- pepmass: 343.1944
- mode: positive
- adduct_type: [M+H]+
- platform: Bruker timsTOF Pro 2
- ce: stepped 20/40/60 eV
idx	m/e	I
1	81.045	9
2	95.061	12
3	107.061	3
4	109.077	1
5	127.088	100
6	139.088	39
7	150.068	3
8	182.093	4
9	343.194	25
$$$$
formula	C16H24F2N4O2
smiles	COCCn1cc(CNC(=O)NC2CCC3(CC2)CC3(F)F)cn1
